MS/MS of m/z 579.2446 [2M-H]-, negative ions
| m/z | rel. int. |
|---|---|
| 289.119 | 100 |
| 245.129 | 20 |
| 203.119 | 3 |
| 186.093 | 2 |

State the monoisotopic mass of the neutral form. 290.1267. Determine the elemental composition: C15H18N2O4. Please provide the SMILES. CC(=O)NC1CCCN(C(=O)c2ccc(C(=O)O)cc2)C1. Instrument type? Bruker timsTOF Pro 2. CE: 40 eV. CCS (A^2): 234.4.
